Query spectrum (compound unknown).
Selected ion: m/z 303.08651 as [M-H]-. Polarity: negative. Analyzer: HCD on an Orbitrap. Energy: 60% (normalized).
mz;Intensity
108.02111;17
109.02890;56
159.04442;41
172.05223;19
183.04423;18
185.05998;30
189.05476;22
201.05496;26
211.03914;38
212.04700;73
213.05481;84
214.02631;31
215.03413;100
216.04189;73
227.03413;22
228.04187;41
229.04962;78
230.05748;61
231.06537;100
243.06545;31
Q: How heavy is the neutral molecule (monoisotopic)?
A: 304.0947
Q: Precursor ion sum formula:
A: C16H15O6-
Q: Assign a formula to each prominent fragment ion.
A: 231.06537 C13H11O4-, 230.05748 C13H10O4-, 229.04962 C13H9O4-, 216.04189 C12H8O4-, 215.03413 C12H7O4-, 213.05481 C13H9O3-, 212.04700 C13H8O3-, 109.02890 C6H5O2-
Q: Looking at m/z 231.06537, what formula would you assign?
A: C13H11O4-
Q: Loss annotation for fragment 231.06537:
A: C3H4O2
Q: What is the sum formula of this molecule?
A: C16H16O6
Q: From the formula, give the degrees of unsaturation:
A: 9
Q: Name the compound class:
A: Organic oxygen compounds > Organooxygen compounds > Ethers
Q: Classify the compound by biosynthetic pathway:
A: Shikimates and Phenylpropanoids > Isoflavonoids
Q: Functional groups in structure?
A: phenol, alcohol, benzene ring
Q: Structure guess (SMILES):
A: Oc1cc2c(cc1O)-c1ccc(O)cc1OCC(O)(CO)C2
Q: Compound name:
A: (R)-7-(Hydroxymethyl)-7,8-dihydro-6H-dibenzo[b,d]oxocine-3,7,10,11-tetraol
